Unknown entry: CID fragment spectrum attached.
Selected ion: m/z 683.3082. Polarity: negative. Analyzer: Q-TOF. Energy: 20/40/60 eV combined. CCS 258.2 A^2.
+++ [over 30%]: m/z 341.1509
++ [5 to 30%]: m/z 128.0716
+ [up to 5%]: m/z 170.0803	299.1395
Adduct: [2M-H]-
Neutral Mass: 342.1580
Precursor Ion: C38H43N4O8-
Fragments: 341.1509 C19H21N2O4-; 299.1395 C17H19N2O3-; 128.0716 C6H10NO2-
Formula: C19H22N2O4
Rdbe: 10
Groups: carboxylic acid, amide, benzene ring
Smiles: CC(=O)N1C=Cc2ccccc2C1CC(=O)NC1(C(=O)O)CCCC1
Name: 1-[2-(2-acetyl-1,2-dihydroisoquinolin-1-yl)acetamido]cyclopentane-1-carboxylic acid
